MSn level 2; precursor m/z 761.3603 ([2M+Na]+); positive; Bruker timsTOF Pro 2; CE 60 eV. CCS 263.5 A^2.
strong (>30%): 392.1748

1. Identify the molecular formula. C21H24FN3O2
